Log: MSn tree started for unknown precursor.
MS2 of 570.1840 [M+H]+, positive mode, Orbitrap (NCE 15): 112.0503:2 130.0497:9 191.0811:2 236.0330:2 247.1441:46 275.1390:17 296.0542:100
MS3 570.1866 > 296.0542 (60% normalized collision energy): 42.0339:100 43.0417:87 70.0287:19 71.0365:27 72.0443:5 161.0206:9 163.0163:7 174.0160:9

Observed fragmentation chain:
C26H28F4N3O7+ -(C15H18N2O3)-> C11H10F4NO4+
1. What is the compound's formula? C26H27F4N3O7
2. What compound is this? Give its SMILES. CC(NC(=O)C(=O)Nc1ccccc1C(C)(C)C)C(=O)NC(CC(=O)O)C(=O)COc1c(F)c(F)cc(F)c1F
3. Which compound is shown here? Emricasan
